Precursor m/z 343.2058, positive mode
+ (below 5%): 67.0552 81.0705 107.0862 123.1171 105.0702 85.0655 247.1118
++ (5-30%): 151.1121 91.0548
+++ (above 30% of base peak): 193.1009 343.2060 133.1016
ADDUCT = [M+H]+
FORMULA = C17H30N2O3S
SMILES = CC(C)NS(=O)(=O)C1CCN(C(=O)C2CC2C2CCCCC2)C1
NAME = 1-(2-cyclohexylcyclopropanecarbonyl)-N-(propan-2-yl)pyrrolidine-3-sulfonamide
INSTRUMENT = Bruker timsTOF Pro 2
COLLISION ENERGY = 20 eV
CCS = 188.1
